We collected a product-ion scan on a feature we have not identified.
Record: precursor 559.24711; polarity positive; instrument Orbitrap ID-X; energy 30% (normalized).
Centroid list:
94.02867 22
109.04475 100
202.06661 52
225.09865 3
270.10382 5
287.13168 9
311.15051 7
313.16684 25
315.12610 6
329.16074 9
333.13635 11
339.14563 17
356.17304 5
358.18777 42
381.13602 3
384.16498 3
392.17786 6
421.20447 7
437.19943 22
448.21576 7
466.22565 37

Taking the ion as [M+H]+, the neutral mass is 559.24711 - 1.0073 = 558.2398 Da.
Formula: C30H31FN6O4, +1.3 ppm, RDBE 18 (one of 231 candidates at 5 ppm).
Reading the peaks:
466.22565 C25H29FN5O3+, loss of C5H3NO
437.19943 C24H26FN4O3+, loss of C6H6N2O
358.18777 C18H24N5O3+, loss of C12H8FNO
339.14563 C18H19N4O3+, loss of C12H13FN2O
329.16074 C17H21N4O3+, loss of C13H11FN2O
109.04475 C7H6F+, loss of C23H26N6O4; fluorobenzyl
94.02867 C5H4NO+, loss of C25H28FN5O3
Q: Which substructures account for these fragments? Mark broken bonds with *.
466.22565 *N1Cc2c(C(=O)Nc3cc(C)c(OC)c(C)c3)nn(Cc3ccc(F)cc3)c2C(C)(C(N)=O)C1
358.18777 *N1Cc2c(C(=O)Nc3cc(C)c(OC)c(C)c3)nn(*)c2C(C)(C(N)=O)C1
109.04475 *Cc1ccc(F)cc1
94.02867 *C(=O)c1ccc[nH]1
The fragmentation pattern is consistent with COc1c(C)cc(NC(=O)c2nn(Cc3ccc(F)cc3)c3c2CN(C(=O)c2ccc[nH]2)CC3(C)C(N)=O)cc1C, formula C30H31FN6O4.
